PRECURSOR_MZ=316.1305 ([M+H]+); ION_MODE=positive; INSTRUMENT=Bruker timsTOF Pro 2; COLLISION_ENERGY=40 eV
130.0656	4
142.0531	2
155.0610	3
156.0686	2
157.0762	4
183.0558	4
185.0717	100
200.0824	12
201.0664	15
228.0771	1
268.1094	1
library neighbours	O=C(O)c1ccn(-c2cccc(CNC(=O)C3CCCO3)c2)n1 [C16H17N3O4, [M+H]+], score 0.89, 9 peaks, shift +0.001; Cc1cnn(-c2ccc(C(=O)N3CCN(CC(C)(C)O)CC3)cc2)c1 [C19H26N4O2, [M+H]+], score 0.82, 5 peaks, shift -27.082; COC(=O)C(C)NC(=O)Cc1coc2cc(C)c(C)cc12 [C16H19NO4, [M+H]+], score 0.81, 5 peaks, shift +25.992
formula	C16H17N3O4
fragments	201.0664 C11H9N2O2+; 200.0824 C11H10N3O+; 185.0717 C11H9N2O+; 183.0558 C11H7N2O+; 157.0762 C10H9N2+
groups	carboxylic acid, amide, benzene ring, pyrazole
smiles	O=C(O)c1ccn(-c2cccc(CNC(=O)C3CCOC3)c2)n1
